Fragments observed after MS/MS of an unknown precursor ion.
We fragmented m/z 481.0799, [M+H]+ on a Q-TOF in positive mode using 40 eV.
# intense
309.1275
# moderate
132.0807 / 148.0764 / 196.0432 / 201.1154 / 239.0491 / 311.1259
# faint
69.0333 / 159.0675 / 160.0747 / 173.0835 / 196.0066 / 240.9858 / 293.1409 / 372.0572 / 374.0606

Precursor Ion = C21H26BrN2O4S+
Fragments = 372.0572 C19H19BrNO2+, 309.1275 C15H21N2O3S+, 201.1154 C13H15NO+, 196.0432 C9H10NO2S+, 173.0835 C11H11NO+, 148.0764 C9H10NO+, 132.0807 C9H10N+
Formula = C21H25BrN2O4S
Groups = amide, sulfonamide, benzene ring, aryl bromide
Smiles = CN(C)S(=O)(=O)c1ccc2c(c1)CCCN2C(=O)CCCOc1ccc(Br)cc1
